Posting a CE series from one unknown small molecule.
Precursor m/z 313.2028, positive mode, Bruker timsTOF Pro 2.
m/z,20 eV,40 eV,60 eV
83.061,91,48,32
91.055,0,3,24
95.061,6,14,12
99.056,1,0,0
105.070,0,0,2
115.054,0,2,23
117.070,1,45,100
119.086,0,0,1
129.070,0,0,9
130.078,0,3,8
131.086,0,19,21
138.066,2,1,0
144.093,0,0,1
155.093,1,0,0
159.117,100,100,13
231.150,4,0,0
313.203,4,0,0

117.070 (C9H9+) becomes the base peak at high energy, while 159.117 (C12H15+) holds that role at low energy.
1. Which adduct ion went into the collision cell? [M+H]+
2. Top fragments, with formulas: 159.117 C12H15+, 131.086 C10H11+, 117.070 C9H9+, 115.054 C9H7+, 95.061 C5H7N2+, 91.055 C7H7+, 83.061 C4H7N2+
3. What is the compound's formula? C18H24N4O
4. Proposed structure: Cc1n[nH]cc1CNC(=O)NC(C)c1ccc2c(c1)CCCC2
